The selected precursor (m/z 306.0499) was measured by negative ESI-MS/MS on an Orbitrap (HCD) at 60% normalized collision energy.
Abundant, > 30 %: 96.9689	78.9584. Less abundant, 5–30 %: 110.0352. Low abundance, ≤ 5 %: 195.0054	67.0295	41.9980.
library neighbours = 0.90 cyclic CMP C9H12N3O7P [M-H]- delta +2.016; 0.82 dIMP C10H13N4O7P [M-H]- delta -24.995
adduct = [M-H]-
formula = C9H14N3O7P
groups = alcohol, phosphate, pyrimidine
name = [(2R,3S,5R)-3-hydroxy-5-(2-hydroxy-4-iminopyrimidin-1-yl)oxolan-2-yl]methyl dihydrogen phosphate
smiles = Nc1ccn(C2CC(O)C(COP(=O)(O)O)O2)c(=O)n1
main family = Enterobacteriaceae
